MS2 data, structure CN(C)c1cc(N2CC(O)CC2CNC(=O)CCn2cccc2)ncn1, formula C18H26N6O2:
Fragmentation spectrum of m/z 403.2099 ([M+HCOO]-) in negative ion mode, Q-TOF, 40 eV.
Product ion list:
272.1517 100
179.0933 90
290.1610 67
189.1138 38
177.0784 17
163.0986 8
110.0601 8
CCS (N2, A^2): 212.1
